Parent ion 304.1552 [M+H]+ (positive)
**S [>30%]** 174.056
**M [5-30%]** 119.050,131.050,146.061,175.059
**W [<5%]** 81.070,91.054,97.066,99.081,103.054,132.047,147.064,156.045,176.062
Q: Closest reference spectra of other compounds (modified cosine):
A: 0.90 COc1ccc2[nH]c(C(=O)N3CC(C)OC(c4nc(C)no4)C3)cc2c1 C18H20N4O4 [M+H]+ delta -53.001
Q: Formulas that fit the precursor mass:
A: C10H21N7O2S (+0.6 ppm), C17H21NO4 (+2.9 ppm), C15H26FNS2 (-3.8 ppm), C10H18FN7O3 (+7.9 ppm), C7H23Cl2N9 (+8.5 ppm); 23 CHNOPSFCl formulas within 10 ppm
Q: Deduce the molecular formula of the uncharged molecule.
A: C17H21NO4
Q: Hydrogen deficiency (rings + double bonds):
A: 8
Q: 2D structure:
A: COCc1c(C(=O)NC2(C)CCOCC2)oc2ccccc12
Q: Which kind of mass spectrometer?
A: Bruker timsTOF Pro 2
Q: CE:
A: 40 eV
Q: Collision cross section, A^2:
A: 173.6
